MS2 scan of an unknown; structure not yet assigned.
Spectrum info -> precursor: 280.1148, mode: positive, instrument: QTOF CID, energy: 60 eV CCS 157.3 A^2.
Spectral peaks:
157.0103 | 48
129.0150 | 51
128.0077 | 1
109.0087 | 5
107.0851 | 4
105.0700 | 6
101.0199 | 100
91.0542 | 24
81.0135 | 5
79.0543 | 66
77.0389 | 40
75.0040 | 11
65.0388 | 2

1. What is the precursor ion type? [M+H]+
2. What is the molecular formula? C15H15F2NO2
3. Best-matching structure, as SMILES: O=C(NC1C2C3CCC(C3)C12)c1c(F)ccc(O)c1F
